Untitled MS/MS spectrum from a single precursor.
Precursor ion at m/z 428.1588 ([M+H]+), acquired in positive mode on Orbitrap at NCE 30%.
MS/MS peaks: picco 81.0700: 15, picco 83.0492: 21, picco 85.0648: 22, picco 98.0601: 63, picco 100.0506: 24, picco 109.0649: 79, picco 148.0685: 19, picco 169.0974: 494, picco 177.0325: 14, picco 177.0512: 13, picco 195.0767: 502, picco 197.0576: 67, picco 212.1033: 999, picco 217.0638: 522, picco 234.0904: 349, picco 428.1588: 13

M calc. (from [M+H]+): 428.1588 - 1.0073 = 427.1515 Da
Formula: C20H21F4N3O3, -0.9 ppm, RDBE 10 (one of 88 candidates at 5 ppm).
Explaining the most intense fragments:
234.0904 C11H12F4N+, loss of C9H10N2O3
217.0638 C11H9F4+, loss of C9H13N3O3
212.1033 C9H14N3O3+, loss of C11H8F4
195.0767 C9H11N2O3+, loss of C11H11F4N
169.0974 C8H13N2O2+, loss of C12H9F4NO
These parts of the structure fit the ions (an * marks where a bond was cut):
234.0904 *NCC1(c2cc(F)cc(C(F)(F)F)c2)CC1
217.0638 *CC1(c2cc(F)cc(C(F)(F)F)c2)CC1
212.1033 *NC(=O)Nc1cc(C2CCOCC2)on1
195.0767 *C(=O)Nc1cc(C2CCOCC2)on1
Candidate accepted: Fc1cc(C(F)(F)F)cc(C2(CNC(=O)Nc3cc(C4CCOCC4)on3)CC2)c1, C20H21F4N3O3.
